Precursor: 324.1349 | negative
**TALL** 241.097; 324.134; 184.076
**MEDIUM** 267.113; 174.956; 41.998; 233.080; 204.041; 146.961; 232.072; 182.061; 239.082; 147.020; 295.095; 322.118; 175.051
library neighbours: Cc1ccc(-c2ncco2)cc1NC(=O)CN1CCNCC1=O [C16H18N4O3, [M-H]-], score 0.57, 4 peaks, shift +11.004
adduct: [M-H]-
formula: C18H19N3O3
fragments: 267.113 C16H15N2O2-; 241.097 C14H13N2O2-; 184.076 C12H10NO-
diagnostic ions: 41.998 = cyanate
groups: amide; benzene ring; pyridine
smiles: c1c(C(=O)NC2CC2)cc(C(=O)NC)c(=O)n1Cc1ccccc1
instrument: Orbitrap ID-X, MSn scans merged into one pseudo-MS2
collision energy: NCE 20/30/40/60 merged
